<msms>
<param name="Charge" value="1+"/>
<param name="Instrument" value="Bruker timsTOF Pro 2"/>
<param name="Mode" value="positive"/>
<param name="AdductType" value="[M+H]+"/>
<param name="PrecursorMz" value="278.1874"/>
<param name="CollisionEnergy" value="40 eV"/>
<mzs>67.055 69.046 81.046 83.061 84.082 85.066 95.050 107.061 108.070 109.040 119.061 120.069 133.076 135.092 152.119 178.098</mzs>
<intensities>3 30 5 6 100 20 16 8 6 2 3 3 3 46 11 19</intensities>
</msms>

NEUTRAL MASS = 277.1790
CANDIDATE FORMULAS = C12H24FN3O3 (-0.2 ppm), C15H23N3O2 (+4.0 ppm), C10H21F2N7 (-9.1 ppm); 9 CHNOPSFCl formulas within 10 ppm
FORMULA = C15H23N3O2
FRAGMENTS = 135.092 C8H11N2+, 84.082 C5H10N+, 69.046 C3H5N2+
DIAGNOSTIC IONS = 84.082 = tetrahydropyridinium (piperidine type)
GROUPS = amide, methoxy, piperidine, imidazole
SMILES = C(=O)(CC1(OC)CCC1)N1CCCCC1c1ncc[nH]1
